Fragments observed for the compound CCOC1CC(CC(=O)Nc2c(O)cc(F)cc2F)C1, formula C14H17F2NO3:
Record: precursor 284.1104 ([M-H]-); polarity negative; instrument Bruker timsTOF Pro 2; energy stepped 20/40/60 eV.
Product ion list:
- >30%: 144.0263
- 5-30%: 123.0124 124.0202 284.1109
- <5%: 76.0200 218.0621 264.1047
